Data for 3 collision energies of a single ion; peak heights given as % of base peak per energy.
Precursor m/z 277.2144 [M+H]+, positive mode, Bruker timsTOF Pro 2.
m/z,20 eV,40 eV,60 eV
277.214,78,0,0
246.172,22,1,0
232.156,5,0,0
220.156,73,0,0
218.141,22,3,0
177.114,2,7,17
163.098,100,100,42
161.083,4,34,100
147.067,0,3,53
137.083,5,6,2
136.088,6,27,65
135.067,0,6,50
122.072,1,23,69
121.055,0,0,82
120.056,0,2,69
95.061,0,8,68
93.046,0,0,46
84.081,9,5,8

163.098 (C8H11N4+) dominates at low energy and 161.083 (C8H9N4+) at high energy.
Major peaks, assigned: 246.172 C13H20N5+; 220.156 C11H18N5+; 218.141 C11H16N5+; 177.114 C9H13N4+; 163.098 C8H11N4+; 161.083 C8H9N4+; 147.067 C7H7N4+; 136.088 C7H10N3+. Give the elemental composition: C14H24N6. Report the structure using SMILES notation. CN1CCN(c2nccnc2N2CCN(C)CC2)CC1.
